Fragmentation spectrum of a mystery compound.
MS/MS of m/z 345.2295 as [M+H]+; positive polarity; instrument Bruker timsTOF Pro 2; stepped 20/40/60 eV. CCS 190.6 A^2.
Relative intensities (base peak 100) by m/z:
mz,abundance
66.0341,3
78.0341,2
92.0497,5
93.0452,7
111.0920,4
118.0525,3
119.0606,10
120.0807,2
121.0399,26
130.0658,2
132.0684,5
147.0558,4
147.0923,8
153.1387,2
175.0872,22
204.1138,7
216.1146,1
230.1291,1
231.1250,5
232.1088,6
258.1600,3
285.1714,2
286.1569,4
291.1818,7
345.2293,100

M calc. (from [M+H]+): 345.2295 - 1.0073 = 344.2222 Da
Candidates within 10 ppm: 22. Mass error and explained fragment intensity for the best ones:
C12H28N10S +0.9 ppm, 47%
C19H28N4O2 +2.9 ppm, 100%
C14H29ClN8 +5.4 ppm, 76%
C12H25FN10O +7.4 ppm, 63%
C17H27F3N4 +10.0 ppm, 40%
Taking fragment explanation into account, C19H28N4O2 ranks highest (+2.9 ppm; RDBE 8).
Identify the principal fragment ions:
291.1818 C15H23N4O2+, loss of C4H6
232.1088 C12H14N3O2+, loss of C7H15N
231.1250 C12H15N4O+, loss of C7H14O
204.1138 C11H14N3O+, loss of C8H15NO
175.0872 C10H11N2O+, loss of C9H18N2O
147.0923 C9H11N2+, loss of C10H18N2O2
121.0399 C6H5N2O+, loss of C13H24N2O
119.0606 C7H7N2+, loss of C12H22N2O2
93.0452 C5H5N2+, loss of C14H24N2O2
Suggested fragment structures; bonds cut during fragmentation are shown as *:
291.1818 *Nc1cc(C(=O)N2CCCC(C(=O)NC(C)C)C2)ccn1
175.0872 *C(=O)c1ccnc(NC2CCC2)c1
147.0923 *c1ccnc(NC2CCC2)c1
121.0399 *Nc1cc(C(*)=O)ccn1
The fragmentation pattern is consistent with CC(C)NC(=O)C1CCCN(C(=O)c2ccnc(NC3CCC3)c2)C1, formula C19H28N4O2.
A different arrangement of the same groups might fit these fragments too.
